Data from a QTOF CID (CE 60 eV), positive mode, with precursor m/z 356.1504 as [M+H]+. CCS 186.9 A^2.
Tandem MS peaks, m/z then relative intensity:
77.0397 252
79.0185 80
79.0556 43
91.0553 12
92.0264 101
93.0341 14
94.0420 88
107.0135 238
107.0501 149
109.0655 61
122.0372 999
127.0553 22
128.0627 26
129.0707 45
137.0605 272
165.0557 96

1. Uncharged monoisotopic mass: 355.1420
2. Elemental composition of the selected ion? C20H22NO5+
3. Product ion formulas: 137.0605 C8H9O2+, 122.0372 C7H6O2+, 107.0501 C7H7O+, 92.0264 C6H4O+, 77.0397 C6H5+
4. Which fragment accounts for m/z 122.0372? C7H6O2+
5. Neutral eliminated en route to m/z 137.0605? C12H13NO3
6. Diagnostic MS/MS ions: 77.0397 = phenyl
7. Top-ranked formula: C20H21NO5
8. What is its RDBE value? 11
9. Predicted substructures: carboxylic acid, amide, methoxy, benzene ring, pyrrolidine
10. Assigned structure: COc1cc(OC)cc(C(=O)N2CC(C(=O)O)C(c3ccccc3)C2)c1
